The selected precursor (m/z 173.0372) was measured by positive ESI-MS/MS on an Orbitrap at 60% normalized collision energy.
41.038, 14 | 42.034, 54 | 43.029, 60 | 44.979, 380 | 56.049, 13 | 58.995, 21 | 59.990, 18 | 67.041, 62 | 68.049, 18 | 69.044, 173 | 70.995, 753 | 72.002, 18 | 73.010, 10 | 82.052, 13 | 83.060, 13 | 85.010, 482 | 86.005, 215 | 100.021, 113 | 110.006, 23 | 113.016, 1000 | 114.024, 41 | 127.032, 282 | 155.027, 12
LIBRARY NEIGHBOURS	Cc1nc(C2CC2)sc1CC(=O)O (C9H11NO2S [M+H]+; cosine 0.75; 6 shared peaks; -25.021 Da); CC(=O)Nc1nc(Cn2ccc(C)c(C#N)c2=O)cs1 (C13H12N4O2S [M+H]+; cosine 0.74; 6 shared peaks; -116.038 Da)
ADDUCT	[M+H]+
NEUTRAL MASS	172.0306
CANDIDATE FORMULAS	C4H10FO4P (-0.9 ppm), C5H10ClFO3 (-1.9 ppm), C6H8N2O2S (-4.2 ppm), C8H9ClO2 (+4.7 ppm)
FORMULA	C6H8N2O2S
FRAGMENTS	127.032 C5H7N2S+, 114.024 C4H6N2S+, 113.016 C4H5N2S+, 100.021 C4H6NS+, 86.005 C3H4NS+
NEUTRAL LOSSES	CH2O2 (formic acid (or H2O + CO)) to 127.032; C2H4O2 (acetic acid) to 113.016
SMILES	Nc1nc(CCC(=O)O)cs1
NAME	3-(2-amino-1,3-thiazol-4-yl)propanoic acid
